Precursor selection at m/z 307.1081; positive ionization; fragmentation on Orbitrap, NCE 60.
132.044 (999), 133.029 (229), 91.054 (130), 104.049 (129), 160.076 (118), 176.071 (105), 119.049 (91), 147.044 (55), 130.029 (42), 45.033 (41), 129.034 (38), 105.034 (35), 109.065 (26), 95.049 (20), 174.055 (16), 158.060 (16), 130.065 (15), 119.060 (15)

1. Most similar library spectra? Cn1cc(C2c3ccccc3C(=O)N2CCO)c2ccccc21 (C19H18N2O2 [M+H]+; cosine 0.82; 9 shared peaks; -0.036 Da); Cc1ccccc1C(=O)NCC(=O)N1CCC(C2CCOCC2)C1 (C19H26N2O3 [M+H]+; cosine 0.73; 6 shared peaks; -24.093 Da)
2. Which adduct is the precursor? [M+H-H2O]+
3. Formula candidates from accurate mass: C18H16N2O4 (+1.2 ppm), C16H18F2N2OS (+1.8 ppm), C13H17ClN6O2 (+3.8 ppm), C16H21O5P (-3.9 ppm), C17H21ClO4 (-4.5 ppm); 27 CHNOPSFCl formulas within 5 ppm
4. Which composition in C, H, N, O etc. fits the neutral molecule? C18H16N2O4
5. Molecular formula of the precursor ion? C18H15N2O3+
6. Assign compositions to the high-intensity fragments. 133.029 C8H5O2+, 132.044 C8H6NO+, 91.054 C7H7+
7. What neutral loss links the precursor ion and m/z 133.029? C10H10N2O
8. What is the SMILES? O=C1c2ccccc2C(O)N1CCN1C(=O)c2ccccc2C1O
